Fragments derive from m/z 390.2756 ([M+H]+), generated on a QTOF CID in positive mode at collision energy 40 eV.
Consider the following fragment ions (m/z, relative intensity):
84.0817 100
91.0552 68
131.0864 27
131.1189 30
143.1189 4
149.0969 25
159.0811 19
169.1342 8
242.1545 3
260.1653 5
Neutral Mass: 389.2678
Formula: C22H35N3O3
Smiles: CC(C)NC(=O)CN(C)C1CCN(C(=O)C(C)(O)CCc2ccccc2)CC1
